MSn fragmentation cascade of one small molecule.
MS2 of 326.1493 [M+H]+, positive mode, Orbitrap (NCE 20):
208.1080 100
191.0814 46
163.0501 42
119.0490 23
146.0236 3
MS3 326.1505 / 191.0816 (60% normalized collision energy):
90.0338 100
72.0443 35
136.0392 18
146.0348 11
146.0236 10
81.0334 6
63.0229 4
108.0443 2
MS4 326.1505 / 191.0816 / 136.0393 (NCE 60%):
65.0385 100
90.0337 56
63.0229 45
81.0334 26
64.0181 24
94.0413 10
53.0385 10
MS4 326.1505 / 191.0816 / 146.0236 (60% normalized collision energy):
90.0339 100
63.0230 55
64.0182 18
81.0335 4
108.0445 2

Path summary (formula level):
C18H20N3O3+, minus C8H9NO gives C10H11N2O2+, minus C3H5N gives C7H6NO2+
C18H20N3O3+, minus C8H9NO gives C10H11N2O2+, minus C2H7N gives C8H4NO2+
Molecular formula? C18H19N3O3. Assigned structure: CN(C)C(=O)c1cccc(NC(=O)NC2COc3ccccc32)c1.
